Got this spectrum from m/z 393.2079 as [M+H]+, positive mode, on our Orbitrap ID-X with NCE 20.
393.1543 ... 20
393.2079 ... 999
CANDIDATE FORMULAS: C23H25FN4O (-1.6 ppm), C25H29ClN2 (-3.3 ppm), C15H32ClF3N4S (+4.6 ppm); 37 CHNOPSFCl formulas within 5 ppm
FORMULA: C23H25FN4O
PRECURSOR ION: C23H26FN4O+
